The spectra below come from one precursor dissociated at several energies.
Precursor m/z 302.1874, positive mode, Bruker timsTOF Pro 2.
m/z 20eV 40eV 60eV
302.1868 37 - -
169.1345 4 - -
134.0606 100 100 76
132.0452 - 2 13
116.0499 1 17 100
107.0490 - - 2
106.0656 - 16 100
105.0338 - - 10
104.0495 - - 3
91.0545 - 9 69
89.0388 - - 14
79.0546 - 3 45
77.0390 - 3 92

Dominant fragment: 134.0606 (C8H8NO+) at low energy, 116.0499 (C8H6N+) at high energy.
Which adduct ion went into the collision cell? [M+H]+. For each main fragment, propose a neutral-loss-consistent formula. 134.0606 C8H8NO+, 132.0452 C8H6NO+, 116.0499 C8H6N+, 106.0656 C7H8N+, 91.0545 C7H7+, 89.0388 C7H5+, 79.0546 C6H7+, 77.0390 C6H5+. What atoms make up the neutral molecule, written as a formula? C17H23N3O2. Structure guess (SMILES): C1CC1C(=O)N1CCCN(C(=O)c2ccccc2NC)CC1. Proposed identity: 2-(4-cyclopropanecarbonyl-1,4-diazepane-1-carbonyl)-N-methylaniline.
